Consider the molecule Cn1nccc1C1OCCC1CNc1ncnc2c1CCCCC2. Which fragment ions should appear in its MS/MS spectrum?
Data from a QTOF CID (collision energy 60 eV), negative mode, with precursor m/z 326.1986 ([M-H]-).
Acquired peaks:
           n  mass/charge          int   Annotation
           1      108.057            3      C5H6N3-
           2      135.090            3
           3      158.072            9      C9H8N3-
           4      160.088           24     C9H10N3-
           5      162.104          100     C9H12N3-
